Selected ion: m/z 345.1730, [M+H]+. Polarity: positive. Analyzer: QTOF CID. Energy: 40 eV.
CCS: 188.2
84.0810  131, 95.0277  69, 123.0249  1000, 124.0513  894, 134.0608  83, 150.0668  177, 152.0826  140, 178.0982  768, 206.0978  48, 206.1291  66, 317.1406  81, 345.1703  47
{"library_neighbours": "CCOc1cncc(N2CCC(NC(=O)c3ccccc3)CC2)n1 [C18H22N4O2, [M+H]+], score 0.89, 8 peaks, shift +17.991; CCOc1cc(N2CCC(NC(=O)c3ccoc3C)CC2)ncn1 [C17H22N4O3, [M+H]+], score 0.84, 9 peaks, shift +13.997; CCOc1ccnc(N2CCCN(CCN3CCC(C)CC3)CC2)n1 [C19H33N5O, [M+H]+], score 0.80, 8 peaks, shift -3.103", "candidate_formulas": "C18H21FN4O2 (+2.5 ppm), C18H30ClO2P (-4.3 ppm), C13H21F5N4O (+6.3 ppm), C11H26F2N6S2 (+8.4 ppm), C15H22F6N2 (-8.7 ppm); 54 CHNOPSFCl formulas within 10 ppm", "formula": "C18H21FN4O2", "neutral_losses": "C2H4 (ethylene) to 317.1406", "diagnostic_ions": "84.0810 = tetrahydropyridinium (piperidine type)", "name": "N-[1-(6-ethoxypyrimidin-4-yl)piperidin-4-yl]-2-fluorobenzamide", "smiles": "CCOc1cc(N2CCC(NC(=O)c3ccccc3F)CC2)ncn1"}
